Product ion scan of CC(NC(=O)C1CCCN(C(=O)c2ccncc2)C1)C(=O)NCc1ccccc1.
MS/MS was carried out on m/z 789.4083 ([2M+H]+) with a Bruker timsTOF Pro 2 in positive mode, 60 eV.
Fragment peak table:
strong (>30%): 217.098 [C12H13N2O2+] 260.140 [C14H18N3O2+] 288.136 [C15H18N3O3+]
medium (5-30%): 189.103 [C11H13N2O+]
weak (<5%): 91.055 [C7H7+] 106.031 [C6H4NO+] 179.119 [C10H15N2O+] 395.208 [C22H27N4O3+]
